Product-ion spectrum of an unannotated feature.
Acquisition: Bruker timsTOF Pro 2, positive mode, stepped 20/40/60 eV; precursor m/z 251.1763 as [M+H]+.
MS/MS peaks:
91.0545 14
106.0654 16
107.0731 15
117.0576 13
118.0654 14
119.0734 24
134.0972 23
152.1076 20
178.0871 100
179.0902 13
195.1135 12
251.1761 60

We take [M+H]+, so the intact neutral weighs 251.1763 - 1.0073 = 250.1690 Da.
Within 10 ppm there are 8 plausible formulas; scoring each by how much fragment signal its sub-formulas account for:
C7H22N8S +0.8 ppm, 42%
C12H27O3P -3.0 ppm, 0%
C14H22N2O2 +3.6 ppm, 95%
C7H19FN8O +9.7 ppm, 33%
m/z 119.0734 is explained by C14H22N2O2 as C8H9N+; no subformula of C7H22N8S matches it.
Most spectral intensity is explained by C14H22N2O2; it sits at +3.6 ppm with RDBE 5.
Candidate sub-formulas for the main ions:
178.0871 C10H12NO2+, loss of C4H11N
152.1076 C9H14NO+, loss of C5H9NO
134.0972 C9H12N+, loss of C5H11NO2
119.0734 C8H9N+, loss of C6H14NO2
106.0654 C7H8N+, loss of C7H15NO2
Structural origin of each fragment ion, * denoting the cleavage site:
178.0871 *C(=O)c1ccc(NCCO)c(C)c1
152.1076 *c1ccc(NCCO)c(C)c1
134.0972 *CCNc1ccc(*)cc1C
119.0734 *CNc1ccc(*)cc1C
Structure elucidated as CCC(C)NC(=O)c1ccc(NCCO)c(C)c1; its formula is C14H22N2O2.
